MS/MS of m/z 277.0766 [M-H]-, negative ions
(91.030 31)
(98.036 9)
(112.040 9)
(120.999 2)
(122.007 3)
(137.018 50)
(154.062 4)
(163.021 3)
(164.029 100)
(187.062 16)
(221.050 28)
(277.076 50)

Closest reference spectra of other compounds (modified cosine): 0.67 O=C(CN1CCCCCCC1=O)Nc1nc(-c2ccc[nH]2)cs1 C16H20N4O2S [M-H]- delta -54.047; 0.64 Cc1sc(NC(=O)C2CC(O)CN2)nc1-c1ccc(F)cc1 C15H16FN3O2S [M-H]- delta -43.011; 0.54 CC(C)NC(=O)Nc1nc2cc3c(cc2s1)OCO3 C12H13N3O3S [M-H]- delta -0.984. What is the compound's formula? C12H14N4O2S. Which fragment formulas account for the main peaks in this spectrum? 221.050 C9H9N4OS-; 164.029 C7H6N3S-; 112.040 C5H6NO2-. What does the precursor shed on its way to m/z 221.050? C3H4O. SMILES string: CCC(=O)NCC(=O)Nc1nc(-c2ccc[nH]2)cs1. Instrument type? Bruker timsTOF Pro 2. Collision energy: stepped 20/40/60 eV. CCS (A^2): 167.7.
